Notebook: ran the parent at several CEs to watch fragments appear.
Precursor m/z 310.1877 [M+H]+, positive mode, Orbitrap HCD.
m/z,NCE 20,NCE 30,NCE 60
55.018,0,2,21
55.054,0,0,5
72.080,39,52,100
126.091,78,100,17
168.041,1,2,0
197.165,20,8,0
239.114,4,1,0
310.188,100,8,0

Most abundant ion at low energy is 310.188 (C14H24N5O3+); at high energy it is 72.080 (C4H10N+).
1. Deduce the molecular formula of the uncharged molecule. C14H23N5O3
2. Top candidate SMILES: n1cc([N+](=O)[O-])cn1CCC(=O)NCC(C)(C)N1CCCC1
